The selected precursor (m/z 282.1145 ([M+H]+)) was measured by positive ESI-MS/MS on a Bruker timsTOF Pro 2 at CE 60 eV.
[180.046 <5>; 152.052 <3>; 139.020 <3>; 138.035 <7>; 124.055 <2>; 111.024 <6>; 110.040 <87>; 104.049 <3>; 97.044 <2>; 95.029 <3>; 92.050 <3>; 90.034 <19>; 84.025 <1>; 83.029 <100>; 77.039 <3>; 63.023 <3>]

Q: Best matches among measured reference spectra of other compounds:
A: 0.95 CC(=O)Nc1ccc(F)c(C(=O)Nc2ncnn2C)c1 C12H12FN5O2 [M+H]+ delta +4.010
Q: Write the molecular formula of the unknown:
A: C14H16FNO4
Q: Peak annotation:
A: 180.046 C9H7FNO2+; 139.020 C7H4FO2+; 138.035 C7H5FNO+; 111.024 C6H4FO+; 110.040 C6H5FN+; 104.049 C7H6N+; 95.029 C6H4F+; 90.034 C6H4N+
Q: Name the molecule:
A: (3-methyloxetan-3-yl)methyl 5-acetamido-2-fluorobenzoate
Q: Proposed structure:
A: CC(=O)Nc1ccc(F)c(C(=O)OCC2(C)COC2)c1
